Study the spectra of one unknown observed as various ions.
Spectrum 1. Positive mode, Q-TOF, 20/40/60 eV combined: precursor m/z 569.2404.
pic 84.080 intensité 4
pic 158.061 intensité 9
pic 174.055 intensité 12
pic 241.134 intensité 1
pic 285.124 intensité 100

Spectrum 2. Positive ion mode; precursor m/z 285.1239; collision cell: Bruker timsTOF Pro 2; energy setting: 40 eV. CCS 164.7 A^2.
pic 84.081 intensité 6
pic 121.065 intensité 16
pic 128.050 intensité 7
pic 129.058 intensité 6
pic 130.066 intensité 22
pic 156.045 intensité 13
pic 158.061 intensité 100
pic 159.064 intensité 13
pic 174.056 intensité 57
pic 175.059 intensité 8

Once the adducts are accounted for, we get 284.1166 from 569.2404 as [2M+H]+; 284.1166 from 285.1239 as [M+H]+.
{"formula": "C16H16N2O3", "fragments": "from the [2M+H]+ precursor, 285.124 C16H17N2O3+, 158.061 C10H8NO+, 84.080 C5H10N+", "smiles": "O=C(O)C1CCCCN1C(=O)c1cccc2ccncc12"}
